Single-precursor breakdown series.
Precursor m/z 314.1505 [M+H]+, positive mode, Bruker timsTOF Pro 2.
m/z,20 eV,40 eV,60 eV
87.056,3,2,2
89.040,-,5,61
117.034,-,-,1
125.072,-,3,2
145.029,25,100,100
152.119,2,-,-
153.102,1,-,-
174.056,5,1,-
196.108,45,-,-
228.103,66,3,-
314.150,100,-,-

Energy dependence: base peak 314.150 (C17H20N3O3+) at low CE -> 145.029 (C9H5O2+) at high CE.
What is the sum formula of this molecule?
C17H19N3O3
SMILES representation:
O=C(c1cc2ccccc2o1)N1CCC(N2CCNC2=O)CC1
